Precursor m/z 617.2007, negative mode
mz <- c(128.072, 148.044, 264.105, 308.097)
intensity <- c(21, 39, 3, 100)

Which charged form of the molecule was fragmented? [2M-H]-. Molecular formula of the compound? C15H19NO4S. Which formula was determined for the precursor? C30H37N2O8S2-. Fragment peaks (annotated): 308.097 C15H18NO4S-; 148.044 C5H10NO2S-; 128.072 C6H10NO2-. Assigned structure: O=C(O)C1CCCN(S(=O)(=O)C2Cc3ccccc3C2)C1. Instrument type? Bruker timsTOF Pro 2. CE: 20/40/60 eV combined. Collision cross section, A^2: 229.6.
